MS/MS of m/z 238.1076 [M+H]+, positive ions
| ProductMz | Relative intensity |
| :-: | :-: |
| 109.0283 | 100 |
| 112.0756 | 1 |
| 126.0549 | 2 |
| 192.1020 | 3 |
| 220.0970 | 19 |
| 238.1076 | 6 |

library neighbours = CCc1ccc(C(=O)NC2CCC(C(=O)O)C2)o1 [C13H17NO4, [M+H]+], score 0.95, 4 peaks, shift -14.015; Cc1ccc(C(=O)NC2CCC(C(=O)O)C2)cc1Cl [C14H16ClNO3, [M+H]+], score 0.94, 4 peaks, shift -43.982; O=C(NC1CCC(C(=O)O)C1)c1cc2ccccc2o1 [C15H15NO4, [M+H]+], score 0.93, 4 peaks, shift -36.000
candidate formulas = C12H15NO4 (+0.9 ppm), C9H16FNO5 (-3.9 ppm), C7H16ClN5O2 (+4.5 ppm), C13H11N5 (-4.7 ppm); 5 CHNOPSFCl formulas within 5 ppm
formula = C12H15NO4
fragments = 220.0970 C12H14NO3+, 109.0283 C6H5O2+
smiles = Cc1ccoc1C(=O)NC1CCC(C(=O)O)C1
instrument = Orbitrap ID-X
collision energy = NCE 20
